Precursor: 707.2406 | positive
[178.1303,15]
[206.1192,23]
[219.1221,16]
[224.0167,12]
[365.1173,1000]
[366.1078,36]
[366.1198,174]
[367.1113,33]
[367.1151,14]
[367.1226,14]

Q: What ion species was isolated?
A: [2M+Na]+
Q: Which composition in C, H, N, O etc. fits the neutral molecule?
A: C15H22N2O5S
Q: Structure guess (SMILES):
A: COc1cc(S(=O)(=O)N2CCN(C(C)=O)CC2)c(OC)cc1C
Q: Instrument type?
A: Bruker timsTOF Pro 2
Q: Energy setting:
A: 60 eV
Q: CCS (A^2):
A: 251.4
